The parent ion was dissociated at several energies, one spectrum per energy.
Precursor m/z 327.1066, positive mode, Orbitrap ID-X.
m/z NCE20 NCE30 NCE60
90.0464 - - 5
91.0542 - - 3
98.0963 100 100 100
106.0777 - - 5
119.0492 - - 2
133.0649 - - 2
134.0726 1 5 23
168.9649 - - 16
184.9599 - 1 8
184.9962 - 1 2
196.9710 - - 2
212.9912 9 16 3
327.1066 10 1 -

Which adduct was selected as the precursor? [M+H]+. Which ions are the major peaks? 212.9912 C9H10BrO+, 168.9649 C7H6Br+, 134.0726 C9H10O+, 98.0963 C6H12N+. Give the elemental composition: C15H23BrN2O. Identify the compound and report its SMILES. C1CC(CNCc2cc(Br)ccc2OCC)CCN1.
